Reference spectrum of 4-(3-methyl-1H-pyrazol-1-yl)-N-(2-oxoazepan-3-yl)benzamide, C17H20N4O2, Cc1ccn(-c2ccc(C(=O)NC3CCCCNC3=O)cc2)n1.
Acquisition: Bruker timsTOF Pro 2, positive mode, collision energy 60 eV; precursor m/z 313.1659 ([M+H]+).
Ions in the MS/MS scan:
big peaks: m/z 116.0497 [C8H6N+] 130.0654 [C9H8N+] 157.0762 [C10H9N2+] 185.0709 [C11H9N2O+]
mid-size peaks: m/z 84.0809 [C5H10N+] 89.0388 [C7H5+] 90.0341 [C6H4N+] 103.0544 128.0622 142.0528 [C9H6N2+] 155.0605 [C10H7N2+] 156.0681 [C10H8N2+]
CCS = 186.0
